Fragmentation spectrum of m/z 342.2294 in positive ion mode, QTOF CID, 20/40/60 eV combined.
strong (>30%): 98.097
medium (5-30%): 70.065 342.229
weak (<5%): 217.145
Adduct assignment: [M+H]+
Molecular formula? C19H27N5O
Output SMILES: CN(C)C1(C(=O)N2CCCN(c3nc4ccccc4[nH]3)CC2)CCC1
